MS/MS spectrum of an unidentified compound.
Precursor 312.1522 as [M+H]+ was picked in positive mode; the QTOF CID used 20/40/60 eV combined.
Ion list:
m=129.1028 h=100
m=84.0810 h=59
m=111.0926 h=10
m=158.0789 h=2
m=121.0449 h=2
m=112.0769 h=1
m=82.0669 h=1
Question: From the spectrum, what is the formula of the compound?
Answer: C15H19F2N3O2
Question: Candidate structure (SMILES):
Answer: c1(F)ccc(F)cc1CCNC(=O)NC1C(=O)NCCC1C
